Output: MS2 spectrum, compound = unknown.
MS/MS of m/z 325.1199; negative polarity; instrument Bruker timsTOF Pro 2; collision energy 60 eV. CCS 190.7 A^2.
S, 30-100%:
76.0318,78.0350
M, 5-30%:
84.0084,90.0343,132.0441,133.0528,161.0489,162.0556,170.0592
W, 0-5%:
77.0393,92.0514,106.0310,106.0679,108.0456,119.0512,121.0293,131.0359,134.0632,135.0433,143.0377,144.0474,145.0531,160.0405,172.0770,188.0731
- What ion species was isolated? [M-H]-
- What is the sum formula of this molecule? C18H18N2O4
- Output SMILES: O=C(O)c1ccc(C(=O)N2CCC(OCc3ccncc3)C2)cc1
